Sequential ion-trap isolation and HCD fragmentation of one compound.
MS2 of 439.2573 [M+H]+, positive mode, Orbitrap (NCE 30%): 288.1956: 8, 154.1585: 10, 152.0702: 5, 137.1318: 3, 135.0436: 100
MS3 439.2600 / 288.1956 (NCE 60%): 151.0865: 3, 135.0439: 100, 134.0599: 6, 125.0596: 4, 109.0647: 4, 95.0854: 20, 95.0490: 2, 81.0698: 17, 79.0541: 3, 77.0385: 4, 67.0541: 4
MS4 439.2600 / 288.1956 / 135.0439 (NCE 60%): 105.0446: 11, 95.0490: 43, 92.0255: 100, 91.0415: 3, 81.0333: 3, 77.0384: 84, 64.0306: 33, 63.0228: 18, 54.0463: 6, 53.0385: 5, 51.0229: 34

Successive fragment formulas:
C26H35N2O4+, minus C8H9NO2 gives C18H26NO2+, minus C10H19N gives C8H7O2+
formula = C26H34N2O4
name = 4-methoxy-N-(3-{[(4-methoxybenzoyl)amino]methyl}-3,5,5-trimethylcyclohexyl)benzamide
smiles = COc1ccc(C(=O)NCC2(C)CC(NC(=O)c3ccc(OC)cc3)CC(C)(C)C2)cc1
